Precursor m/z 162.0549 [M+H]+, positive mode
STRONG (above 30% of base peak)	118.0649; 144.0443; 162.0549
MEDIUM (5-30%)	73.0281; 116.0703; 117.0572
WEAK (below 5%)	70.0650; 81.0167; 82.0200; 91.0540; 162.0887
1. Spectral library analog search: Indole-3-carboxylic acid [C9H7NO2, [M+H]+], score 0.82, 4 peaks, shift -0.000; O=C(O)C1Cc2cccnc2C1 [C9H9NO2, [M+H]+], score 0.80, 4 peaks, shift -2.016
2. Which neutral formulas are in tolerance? C9H7NO2 (-0.3 ppm), C4H8ClN5 (+5.0 ppm)
3. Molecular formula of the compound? C9H7NO2
4. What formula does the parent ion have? C9H8NO2+
5. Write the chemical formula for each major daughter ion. 144.0443 C9H6NO+; 118.0649 C8H8N+; 117.0572 C8H7N+
6. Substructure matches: carboxylic acid, pyridine
7. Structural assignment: O=C(O)c1ccn2ccccc12
8. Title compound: Indolizine-1-carboxylic acid
9. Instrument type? Orbitrap ID-X
10. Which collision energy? 20% (normalized)
